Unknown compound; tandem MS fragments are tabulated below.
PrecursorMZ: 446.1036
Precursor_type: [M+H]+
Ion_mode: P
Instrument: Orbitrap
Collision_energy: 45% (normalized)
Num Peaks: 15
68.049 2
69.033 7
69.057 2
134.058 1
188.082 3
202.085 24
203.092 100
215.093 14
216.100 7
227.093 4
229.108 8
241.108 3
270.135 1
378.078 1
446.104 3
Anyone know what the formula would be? C20H20ClN5O3S. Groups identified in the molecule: aniline nitrogen, sulfonamide, benzene ring, pyridine, piperazine, aryl chloride. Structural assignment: O=S(=O)(c1cccc(Cl)c1)N1CCN(c2ccc(-c3noc(C4CC4)n3)cn2)CC1.
